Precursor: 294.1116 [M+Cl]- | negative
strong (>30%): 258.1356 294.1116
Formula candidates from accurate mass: C8H17F4N5 (+0.7 ppm), C12H21NO5 (+0.9 ppm), C13H25NS2 (-2.5 ppm), C13H17N5O (-4.3 ppm). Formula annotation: C13H17N5O. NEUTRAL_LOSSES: ClH (hydrogen chloride) to 258.1356. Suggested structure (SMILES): CC1NCCCC1NC(=O)c1cnc2nccn2c1. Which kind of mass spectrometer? Orbitrap ID-X. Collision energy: NCE 20.
